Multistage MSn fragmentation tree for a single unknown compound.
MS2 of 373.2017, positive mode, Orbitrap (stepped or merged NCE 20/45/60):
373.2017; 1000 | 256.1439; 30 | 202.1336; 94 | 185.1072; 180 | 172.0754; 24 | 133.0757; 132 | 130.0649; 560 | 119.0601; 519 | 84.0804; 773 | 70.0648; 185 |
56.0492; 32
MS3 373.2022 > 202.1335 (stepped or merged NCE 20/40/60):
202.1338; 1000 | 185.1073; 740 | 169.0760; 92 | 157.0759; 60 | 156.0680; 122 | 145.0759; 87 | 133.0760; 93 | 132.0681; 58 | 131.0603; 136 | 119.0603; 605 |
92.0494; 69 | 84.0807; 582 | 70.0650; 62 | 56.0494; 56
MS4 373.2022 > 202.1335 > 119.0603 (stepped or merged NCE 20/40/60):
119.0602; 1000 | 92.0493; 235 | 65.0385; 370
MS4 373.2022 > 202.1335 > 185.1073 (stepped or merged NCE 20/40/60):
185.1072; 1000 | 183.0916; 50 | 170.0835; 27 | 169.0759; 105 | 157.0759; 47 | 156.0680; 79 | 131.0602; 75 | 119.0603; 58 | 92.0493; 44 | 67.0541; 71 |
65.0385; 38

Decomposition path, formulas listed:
C23H25N4O+ -(C11H9NO)-> C12H16N3+ -(C5H9N)-> C7H7N2+
C23H25N4O+ -(C11H9NO)-> C12H16N3+ -(H3N)-> C12H13N2+
ADDUCT	[M+H]+
FORMULA	C23H24N4O
SMILES	O=C(CCn1ccc2ccccc21)N1CCCCC1c1nc2ccccc2[nH]1
